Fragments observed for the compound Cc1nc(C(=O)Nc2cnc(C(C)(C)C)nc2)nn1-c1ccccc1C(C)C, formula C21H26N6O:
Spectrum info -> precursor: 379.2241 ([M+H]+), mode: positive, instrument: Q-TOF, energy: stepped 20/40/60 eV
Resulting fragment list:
91.0545	4
122.0352	6
135.0447	3
137.0713	3
145.0817	3
148.0510	6
160.0873	4
160.1116	3
162.0665	6
163.0743	20
172.0874	8
178.0980	86
202.1343	53
296.1507	6
379.2258	100
Collision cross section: 208.8
